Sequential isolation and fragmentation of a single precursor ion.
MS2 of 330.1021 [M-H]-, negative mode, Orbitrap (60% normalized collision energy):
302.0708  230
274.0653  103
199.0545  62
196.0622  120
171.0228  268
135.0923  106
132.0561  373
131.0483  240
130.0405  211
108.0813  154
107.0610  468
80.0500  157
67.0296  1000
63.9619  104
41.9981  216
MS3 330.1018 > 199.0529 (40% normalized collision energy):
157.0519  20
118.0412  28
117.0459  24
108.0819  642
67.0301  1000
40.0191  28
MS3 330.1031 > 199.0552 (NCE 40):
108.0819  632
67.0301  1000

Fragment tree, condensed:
C15H16N5O2S- -(C7H5N3)-> C8H11N2O2S-
Q: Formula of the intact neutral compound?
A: C15H17N5O2S
Q: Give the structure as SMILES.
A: O=S(=O)(Nc1cccc2cn[nH]c12)c1ccnn1CC1CCC1
